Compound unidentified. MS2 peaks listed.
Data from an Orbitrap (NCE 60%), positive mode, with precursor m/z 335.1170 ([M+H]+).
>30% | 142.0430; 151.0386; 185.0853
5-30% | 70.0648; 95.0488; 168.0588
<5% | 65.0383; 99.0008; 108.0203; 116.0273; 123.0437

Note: [M+H]+ assumed; M = 335.1170 - 1.0073 = 334.1097 Da.
Accurate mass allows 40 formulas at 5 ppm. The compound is C15H18N4O3S (-0.7 ppm, 9 rings plus double bonds).
Here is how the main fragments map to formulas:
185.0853 C7H13N4S+, loss of C8H6O3
151.0386 C8H7O3+, loss of C7H12N4S
142.0430 C5H8N3S+, loss of C10H11NO3
95.0488 C6H7O+, loss of C9H12N4O2S
70.0648 C4H8N+, loss of C11H11N3O3S
Everything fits 5-methoxy-2-[4-(5-methyl-1,3,4-thiadiazol-2-yl)piperazine-1-carbonyl]phenol, C15H18N4O3S, SMILES COc1ccc(C(=O)N2CCN(c3nnc(C)s3)CC2)c(O)c1.
